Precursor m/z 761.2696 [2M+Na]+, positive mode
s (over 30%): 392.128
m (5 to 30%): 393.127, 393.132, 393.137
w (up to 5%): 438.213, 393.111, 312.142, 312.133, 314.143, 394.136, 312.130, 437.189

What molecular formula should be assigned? C21H23NO3S. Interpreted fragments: 312.133 C20H19NNaO+. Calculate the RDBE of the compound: 11. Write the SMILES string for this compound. CS(=O)(=O)C1(C(=O)N2Cc3ccccc3C(c3ccccc3)C2)CCC1. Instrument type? Bruker timsTOF Pro 2. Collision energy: 60 eV.
